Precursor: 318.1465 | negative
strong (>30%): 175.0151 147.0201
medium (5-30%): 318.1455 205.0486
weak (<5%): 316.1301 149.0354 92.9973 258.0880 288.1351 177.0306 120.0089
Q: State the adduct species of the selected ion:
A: [M-H]-
Q: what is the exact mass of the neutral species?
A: 319.1532
Q: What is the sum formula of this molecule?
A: C16H21N3O4
Q: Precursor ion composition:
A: C16H20N3O4-
Q: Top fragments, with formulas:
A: 288.1351 C15H18N3O3-, 258.0880 C13H12N3O3-, 175.0151 C8H3N2O3-, 149.0354 C7H5N2O2-, 147.0201 C7H3N2O2-
Q: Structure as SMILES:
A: CCCC1(CO)CCN(C(=O)c2c(C)oc3nc[nH]c(=O)c23)C1
Q: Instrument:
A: Bruker timsTOF Pro 2
Q: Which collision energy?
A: 40 eV
Q: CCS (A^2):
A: 175.0
